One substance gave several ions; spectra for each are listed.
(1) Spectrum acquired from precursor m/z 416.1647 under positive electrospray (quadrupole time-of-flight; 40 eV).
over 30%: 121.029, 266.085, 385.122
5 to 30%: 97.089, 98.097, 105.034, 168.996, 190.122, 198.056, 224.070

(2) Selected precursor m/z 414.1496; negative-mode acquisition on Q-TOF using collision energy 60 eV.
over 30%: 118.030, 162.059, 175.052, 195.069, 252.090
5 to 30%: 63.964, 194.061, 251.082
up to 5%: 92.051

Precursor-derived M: 415.1574 from 416.1647 as [M+H]+, 415.1569 from 414.1496 as [M-H]-.
{"formula": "C21H25N3O4S", "fragments": "from the [M+H]+ precursor, 385.122 C20H21N2O4S+, 266.085 C13H16NO3S+, 168.996 C7H5O3S+, 105.034 C7H5O+, 98.097 C6H12N+", "smiles": "c1cc(NC(=O)c2cccc(S(=O)(=O)N3CCCCCC3)c2)ccc1C(=O)NC", "name": "4-[3-(azepane-1-sulfonyl)benzamido]-N-methylbenzamide"}
